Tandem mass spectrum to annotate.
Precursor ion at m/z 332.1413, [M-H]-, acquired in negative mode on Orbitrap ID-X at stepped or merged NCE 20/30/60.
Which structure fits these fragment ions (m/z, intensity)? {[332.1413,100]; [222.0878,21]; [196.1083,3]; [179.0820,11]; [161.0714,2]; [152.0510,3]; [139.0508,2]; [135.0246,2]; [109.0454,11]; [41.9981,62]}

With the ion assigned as [M-H]-, the free molecule has mass 332.1413 + 1.0073 = 333.1486.
Tolerance 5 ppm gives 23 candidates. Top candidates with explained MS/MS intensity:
C17H20FN3O3 -0.9 ppm, 100%
C8H22F2N7O3P -1.2 ppm, 85%
C10H17F2N9O2 +3.7 ppm, 82%
C14H21F2N3O4 -4.3 ppm, 100%
C12H23N5O4S +4.5 ppm, 89%
On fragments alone C17H20FN3O3 and C14H21F2N3O4 are a draw. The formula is C17H20FN3O3 (-0.9 ppm, RDBE 9).
Product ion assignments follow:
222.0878 C10H12N3O3-, loss of C7H7F
179.0820 C9H11N2O2-, loss of C8H8FNO
109.0454 C7H6F-, loss of C10H13N3O3
41.9981 CNO-, loss of C16H19FN2O2; cyanate
Substructure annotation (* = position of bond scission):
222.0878 *C(=O)NCC1CC(c2nc(C)no2)CC1O
179.0820 *CC1CC(c2nc(C)no2)CC1O
109.0454 *Cc1ccc(F)cc1
ID: C1C(c2nc(C)no2)CC(O)C1CNC(=O)Cc1ccc(F)cc1  FORMULA: C17H20FN3O3
Be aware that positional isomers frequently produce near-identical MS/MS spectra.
